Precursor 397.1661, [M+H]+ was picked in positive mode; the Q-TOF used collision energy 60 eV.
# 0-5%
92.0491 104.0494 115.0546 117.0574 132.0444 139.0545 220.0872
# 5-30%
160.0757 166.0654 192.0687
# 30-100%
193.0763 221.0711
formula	C24H20N4O2
smiles	O=C(Nc1cccc(N2CCCC2=O)c1)c1ccc(-n2cnc3ccccc32)cc1
